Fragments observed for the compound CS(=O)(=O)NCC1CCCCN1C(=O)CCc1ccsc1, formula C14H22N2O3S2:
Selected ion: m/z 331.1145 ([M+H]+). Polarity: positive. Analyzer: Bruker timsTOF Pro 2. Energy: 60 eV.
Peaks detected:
{(77.039,0.041) (C6H5+),(78.046,0.024) (C6H6+),(81.071,0.049) (C6H9+),(84.082,0.063) (C5H10N+),(97.011,1.000) (C5H5S+),(98.097,0.224) (C6H12N+),(111.027,0.258) (C6H7S+),(145.089,0.026),(146.040,0.029) (C6H10O2S+),(193.101,0.052) (C7H17N2O2S+)}
